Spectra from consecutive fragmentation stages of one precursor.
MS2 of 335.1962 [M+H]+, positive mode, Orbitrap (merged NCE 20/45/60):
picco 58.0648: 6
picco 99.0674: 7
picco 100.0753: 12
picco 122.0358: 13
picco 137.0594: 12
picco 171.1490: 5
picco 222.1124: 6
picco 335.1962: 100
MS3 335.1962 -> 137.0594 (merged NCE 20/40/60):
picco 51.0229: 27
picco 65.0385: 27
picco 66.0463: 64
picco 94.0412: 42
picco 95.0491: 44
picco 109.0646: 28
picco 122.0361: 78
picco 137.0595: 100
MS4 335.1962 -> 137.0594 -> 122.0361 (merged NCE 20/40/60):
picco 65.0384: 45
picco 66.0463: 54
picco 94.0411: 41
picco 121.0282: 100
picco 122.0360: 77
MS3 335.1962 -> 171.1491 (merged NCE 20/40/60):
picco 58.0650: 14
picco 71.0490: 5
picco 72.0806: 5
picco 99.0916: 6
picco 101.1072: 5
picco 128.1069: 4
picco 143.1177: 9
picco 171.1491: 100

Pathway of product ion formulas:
C18H27N2O4+ -(C10H18N2O2)-> C8H9O2+ -(CH3)-> C7H6O2+
C18H27N2O4+ -(C9H8O3)-> C9H19N2O+
{"formula": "C18H26N2O4", "smiles": "COc1ccccc1OCC(=O)N1CCCN(C2CCOC2)CC1"}
